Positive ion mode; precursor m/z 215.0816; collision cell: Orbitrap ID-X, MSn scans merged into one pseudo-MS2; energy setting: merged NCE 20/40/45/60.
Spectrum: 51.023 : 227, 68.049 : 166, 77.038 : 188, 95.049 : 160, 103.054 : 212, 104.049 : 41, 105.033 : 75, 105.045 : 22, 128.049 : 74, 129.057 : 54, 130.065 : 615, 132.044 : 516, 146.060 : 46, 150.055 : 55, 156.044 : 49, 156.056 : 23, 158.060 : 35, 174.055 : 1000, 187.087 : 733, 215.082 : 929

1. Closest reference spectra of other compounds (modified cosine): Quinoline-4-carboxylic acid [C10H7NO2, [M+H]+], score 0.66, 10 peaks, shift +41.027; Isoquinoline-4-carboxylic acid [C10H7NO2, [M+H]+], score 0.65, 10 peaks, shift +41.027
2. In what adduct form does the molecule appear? [M+H-H2O]+
3. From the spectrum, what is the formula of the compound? C12H12N2O3
4. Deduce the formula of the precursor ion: C12H11N2O2+
5. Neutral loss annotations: CO (carbon monoxide) to 187.087
6. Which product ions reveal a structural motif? 77.038 = phenyl
7. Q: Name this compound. 3-(3-methyl-4-oxo-3,4-dihydroquinazolin-2-yl)propanoic acid
8. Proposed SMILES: Cn1c(CCC(=O)O)nc2ccccc2c1=O
